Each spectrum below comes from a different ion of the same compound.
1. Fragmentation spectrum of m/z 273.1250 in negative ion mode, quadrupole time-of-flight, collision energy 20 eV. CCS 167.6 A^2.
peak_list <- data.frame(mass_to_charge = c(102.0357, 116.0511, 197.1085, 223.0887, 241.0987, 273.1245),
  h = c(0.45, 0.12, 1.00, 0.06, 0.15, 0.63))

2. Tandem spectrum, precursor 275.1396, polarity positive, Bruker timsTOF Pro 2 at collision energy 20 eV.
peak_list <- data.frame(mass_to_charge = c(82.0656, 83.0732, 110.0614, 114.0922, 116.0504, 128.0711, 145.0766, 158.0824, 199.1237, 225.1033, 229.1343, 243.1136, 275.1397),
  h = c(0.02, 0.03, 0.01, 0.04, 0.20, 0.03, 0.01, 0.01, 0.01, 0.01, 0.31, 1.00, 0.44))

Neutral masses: 274.1323 from 273.1250 as [M-H]-; 274.1323 from 275.1396 as [M+H]+.
Formula	C15H18N2O3
Fragments	from the [M+H]+ precursor, 243.1136 C14H15N2O2+, 229.1343 C14H17N2O+, 116.0504 C8H6N+, 114.0922 C6H12NO+, 83.0732 C5H9N+
Smiles	COCC1(C(=O)O)CCCN1Cc1cccc(C#N)c1
Name	1-[(3-cyanophenyl)methyl]-2-(methoxymethyl)pyrrolidine-2-carboxylic acid
